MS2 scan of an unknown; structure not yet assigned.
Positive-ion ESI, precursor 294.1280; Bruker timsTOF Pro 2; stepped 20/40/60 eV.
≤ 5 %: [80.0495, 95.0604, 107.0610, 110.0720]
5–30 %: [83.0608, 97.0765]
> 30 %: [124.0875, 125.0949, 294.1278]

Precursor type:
[M+H]+
Formula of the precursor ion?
C14H20N3O2S+
Fragment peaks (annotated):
124.0875 C6H10N3+; 107.0610 C6H7N2+; 97.0765 C5H9N2+
Calculated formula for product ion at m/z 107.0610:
C6H7N2+
Anyone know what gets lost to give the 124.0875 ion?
C8H10O2S
Suggest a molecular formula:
C14H19N3O2S
Which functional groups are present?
sulfonamide; benzene ring; pyrazole
Any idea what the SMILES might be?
Cc1ccc(C)c(S(=O)(=O)Nc2c(C)c(C)nn2C)c1
Name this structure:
2,5-dimethyl-N-(1,3,4-trimethyl-1H-pyrazol-5-yl)benzene-1-sulfonamide
